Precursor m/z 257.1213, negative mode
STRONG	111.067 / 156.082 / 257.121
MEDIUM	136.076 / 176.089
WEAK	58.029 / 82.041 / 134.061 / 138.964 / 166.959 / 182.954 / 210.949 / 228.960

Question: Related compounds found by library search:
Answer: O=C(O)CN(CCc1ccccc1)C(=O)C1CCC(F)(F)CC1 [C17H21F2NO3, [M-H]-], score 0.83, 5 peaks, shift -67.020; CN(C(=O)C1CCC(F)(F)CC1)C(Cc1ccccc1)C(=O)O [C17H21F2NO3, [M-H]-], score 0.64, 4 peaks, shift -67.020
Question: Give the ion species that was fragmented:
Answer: [M-H]-
Question: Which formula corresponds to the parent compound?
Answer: C11H16F2N4O
Question: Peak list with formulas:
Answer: 136.076 C8H10NO-; 134.061 C8H8NO-; 111.067 C4H7N4-
Question: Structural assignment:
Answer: CN(Cc1ncn[nH]1)C(=O)C1CCC(F)(F)CC1
Question: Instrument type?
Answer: Orbitrap ID-X
Question: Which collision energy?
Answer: NCE 30%
